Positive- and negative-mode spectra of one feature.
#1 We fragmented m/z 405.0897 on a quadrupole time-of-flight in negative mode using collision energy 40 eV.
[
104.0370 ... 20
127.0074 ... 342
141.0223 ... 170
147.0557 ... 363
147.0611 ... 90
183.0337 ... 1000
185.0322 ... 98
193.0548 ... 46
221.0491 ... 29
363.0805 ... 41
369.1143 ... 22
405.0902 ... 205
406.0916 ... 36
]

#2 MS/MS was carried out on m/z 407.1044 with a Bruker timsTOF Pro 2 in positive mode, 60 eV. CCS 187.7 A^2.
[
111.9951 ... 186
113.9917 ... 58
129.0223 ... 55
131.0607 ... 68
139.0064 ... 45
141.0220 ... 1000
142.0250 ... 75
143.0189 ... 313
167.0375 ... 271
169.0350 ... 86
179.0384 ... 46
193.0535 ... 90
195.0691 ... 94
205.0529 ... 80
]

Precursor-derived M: 406.0970 from 405.0897 as [M-H]-; 406.0971 from 407.1044 as [M+H]+.
Q: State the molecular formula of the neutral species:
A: C19H20Cl2N4O2
Q: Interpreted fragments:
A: from the [M+H]+ precursor, 195.0691 C10H12ClN2+, 193.0535 C10H10ClN2+, 167.0375 C8H8ClN2+, 141.0220 C6H6ClN2+, 111.9951 C5H3ClN+
Q: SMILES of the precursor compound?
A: CC(=O)Nc1cc(NC(=O)C2CCN(c3ccc(Cl)cn3)CC2)ccc1Cl
